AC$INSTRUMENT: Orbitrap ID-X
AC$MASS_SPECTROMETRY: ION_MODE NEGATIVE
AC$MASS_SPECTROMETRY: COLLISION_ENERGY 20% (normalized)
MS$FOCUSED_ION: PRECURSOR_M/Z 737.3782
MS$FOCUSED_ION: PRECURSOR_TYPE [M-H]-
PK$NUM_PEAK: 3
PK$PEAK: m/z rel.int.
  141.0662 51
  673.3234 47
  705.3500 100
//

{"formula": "C40H50N8O6", "groups": "amide, methoxy, carbamate, benzene ring, pyrrolidine, imidazole", "smiles": "COC(=O)NC(C(=O)N1CCCC1c1ncc(-c2ccc(-c3ccc(-c4cnc(C5CCCN5C(=O)C(NC(=O)OC)C(C)C)[nH]4)cc3)cc2)[nH]1)C(C)C", "name": "Daclatasvir"}
